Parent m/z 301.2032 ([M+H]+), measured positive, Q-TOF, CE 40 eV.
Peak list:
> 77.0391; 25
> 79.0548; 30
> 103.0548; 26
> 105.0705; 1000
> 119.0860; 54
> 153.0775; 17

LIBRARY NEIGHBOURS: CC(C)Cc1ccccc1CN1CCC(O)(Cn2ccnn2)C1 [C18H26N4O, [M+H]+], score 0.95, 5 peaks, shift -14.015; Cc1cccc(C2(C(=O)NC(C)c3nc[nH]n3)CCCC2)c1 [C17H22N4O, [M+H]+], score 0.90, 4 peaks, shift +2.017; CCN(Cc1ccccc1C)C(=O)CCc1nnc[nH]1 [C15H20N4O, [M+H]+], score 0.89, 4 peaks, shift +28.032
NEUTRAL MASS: 300.1950
FORMULA: C17H24N4O
DIAGNOSTIC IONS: 77.0391 = phenyl
GROUPS: tertiary amine, benzene ring, morpholine
SMILES: CC(C)Cc1ccccc1CN1CCOCC1c1nc[nH]n1
